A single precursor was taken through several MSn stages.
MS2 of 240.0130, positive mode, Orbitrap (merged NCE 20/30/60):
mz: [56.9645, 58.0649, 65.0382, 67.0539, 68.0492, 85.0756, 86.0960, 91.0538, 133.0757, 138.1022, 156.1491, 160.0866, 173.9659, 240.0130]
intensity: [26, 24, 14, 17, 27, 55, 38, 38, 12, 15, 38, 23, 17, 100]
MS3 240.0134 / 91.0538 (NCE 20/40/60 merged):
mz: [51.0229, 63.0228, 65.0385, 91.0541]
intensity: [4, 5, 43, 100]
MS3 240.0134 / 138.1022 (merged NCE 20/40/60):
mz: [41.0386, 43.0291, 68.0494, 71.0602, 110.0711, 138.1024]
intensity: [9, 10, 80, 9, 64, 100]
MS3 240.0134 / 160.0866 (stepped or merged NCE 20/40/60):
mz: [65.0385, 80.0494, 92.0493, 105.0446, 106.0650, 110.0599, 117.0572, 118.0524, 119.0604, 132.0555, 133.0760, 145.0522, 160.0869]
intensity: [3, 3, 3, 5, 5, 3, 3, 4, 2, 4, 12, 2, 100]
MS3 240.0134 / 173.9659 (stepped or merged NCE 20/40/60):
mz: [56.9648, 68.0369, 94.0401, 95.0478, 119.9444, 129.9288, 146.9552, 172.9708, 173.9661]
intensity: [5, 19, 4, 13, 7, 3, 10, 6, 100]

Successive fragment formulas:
C9H11BrN3+, minus BrH gives C9H10N3+
C9H11BrN3+, minus C5H6 gives C4H5BrN3+
{"adduct": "[M+H-H2O]+", "formula": "C9H12BrN3O", "smiles": "C(Nc1ncncc1Br)C1(O)CCC1"}
